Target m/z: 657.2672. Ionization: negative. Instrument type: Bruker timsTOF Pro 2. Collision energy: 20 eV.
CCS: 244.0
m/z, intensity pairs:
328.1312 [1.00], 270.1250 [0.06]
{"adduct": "[2M-H]-", "formula": "C17H19N3O4", "smiles": "O=C(O)COc1ccc(C(=O)NC2CCCC2n2cccn2)cc1", "name": "rac-2-(4-{[(1R,2S)-2-(1H-pyrazol-1-yl)cyclopentyl]carbamoyl}phenoxy)acetic acid"}
